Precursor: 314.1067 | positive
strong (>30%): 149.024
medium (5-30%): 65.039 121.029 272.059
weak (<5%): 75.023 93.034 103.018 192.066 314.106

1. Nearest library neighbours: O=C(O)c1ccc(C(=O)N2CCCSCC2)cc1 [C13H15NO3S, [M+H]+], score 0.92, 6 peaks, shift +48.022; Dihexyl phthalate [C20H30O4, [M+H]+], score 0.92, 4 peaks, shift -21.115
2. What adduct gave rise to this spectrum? [M+H]+
3. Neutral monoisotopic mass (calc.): 313.0984
4. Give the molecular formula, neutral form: C14H19NO5S
5. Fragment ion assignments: 272.059 C11H14NO5S+; 149.024 C8H5O3+; 121.029 C7H5O2+; 93.034 C6H5O+; 65.039 C5H5+
6. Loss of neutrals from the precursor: C3H6 (propene) to 272.059
7. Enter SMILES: CC(C)N(CCS(C)(=O)=O)C(=O)c1ccc(C(=O)O)cc1
8. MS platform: Bruker timsTOF Pro 2
9. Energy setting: stepped 20/40/60 eV
10. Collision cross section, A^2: 169.0
